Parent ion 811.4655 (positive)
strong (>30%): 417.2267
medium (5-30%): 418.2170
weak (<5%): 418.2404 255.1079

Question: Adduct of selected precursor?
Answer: [2M+Na]+
Question: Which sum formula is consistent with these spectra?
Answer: C23H30N4O2
Question: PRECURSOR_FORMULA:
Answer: C46H60N8NaO4+
Question: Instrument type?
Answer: Bruker timsTOF Pro 2
Question: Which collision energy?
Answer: 20/40/60 eV combined
